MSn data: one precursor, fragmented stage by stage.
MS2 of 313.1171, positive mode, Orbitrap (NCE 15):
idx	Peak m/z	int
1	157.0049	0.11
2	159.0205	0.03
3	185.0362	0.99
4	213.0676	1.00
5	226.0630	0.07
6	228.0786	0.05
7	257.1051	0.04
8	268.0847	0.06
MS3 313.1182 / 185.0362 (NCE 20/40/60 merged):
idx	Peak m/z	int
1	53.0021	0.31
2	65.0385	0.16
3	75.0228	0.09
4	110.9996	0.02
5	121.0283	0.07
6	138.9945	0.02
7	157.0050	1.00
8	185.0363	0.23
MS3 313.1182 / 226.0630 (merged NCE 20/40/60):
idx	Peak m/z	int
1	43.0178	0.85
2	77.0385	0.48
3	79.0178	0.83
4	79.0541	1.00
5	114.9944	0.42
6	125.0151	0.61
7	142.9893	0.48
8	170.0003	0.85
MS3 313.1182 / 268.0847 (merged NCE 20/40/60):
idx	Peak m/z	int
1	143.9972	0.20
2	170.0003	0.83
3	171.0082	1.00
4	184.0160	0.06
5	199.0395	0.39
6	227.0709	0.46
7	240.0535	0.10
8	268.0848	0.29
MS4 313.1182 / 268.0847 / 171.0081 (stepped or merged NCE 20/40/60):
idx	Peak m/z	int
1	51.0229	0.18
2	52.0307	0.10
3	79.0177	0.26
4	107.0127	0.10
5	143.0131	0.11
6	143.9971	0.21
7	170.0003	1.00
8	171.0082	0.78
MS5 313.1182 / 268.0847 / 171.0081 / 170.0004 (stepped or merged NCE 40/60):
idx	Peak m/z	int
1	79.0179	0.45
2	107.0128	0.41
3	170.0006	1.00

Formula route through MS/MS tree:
C12H18ClN6O2+, minus C3H8N6 gives C9H10ClO2+
C12H18ClN6O2+, minus CH5N5 gives C11H13ClNO2+
Adduct: [M+H]+
Formula: C12H17ClN6O2
Name: N~1~-(3-chloro-4,5-diethoxybenzyl)-1H-tetrazole-1,5-diamine
Smiles: n1nc(N)n(NCc2cc(Cl)c(OCC)c(OCC)c2)n1
